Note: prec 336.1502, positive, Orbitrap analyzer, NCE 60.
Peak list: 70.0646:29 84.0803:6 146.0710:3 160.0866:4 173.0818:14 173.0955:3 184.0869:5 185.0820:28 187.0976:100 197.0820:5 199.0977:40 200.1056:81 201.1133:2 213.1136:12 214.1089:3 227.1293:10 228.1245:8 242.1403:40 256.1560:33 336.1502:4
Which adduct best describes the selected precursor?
[M+H]+
What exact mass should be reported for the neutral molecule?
335.1416
Ion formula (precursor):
C15H22N5O2S+
Peak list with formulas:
200.1056 C11H12N4+; 199.0977 C11H11N4+; 187.0976 C10H11N4+
State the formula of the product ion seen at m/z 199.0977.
C11H11N4+
Identify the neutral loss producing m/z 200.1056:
C4H10NO2S
Informative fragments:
84.0803 = tetrahydropyridinium (piperidine type)
Deduce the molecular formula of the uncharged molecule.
C15H21N5O2S
What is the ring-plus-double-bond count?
8
functional_groups:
aniline nitrogen; sulfonamide; pyridine; piperidine; pyrimidine
SMILES:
Cc1nc(N2CCC(N(C)S(C)(=O)=O)CC2)c2ccncc2n1
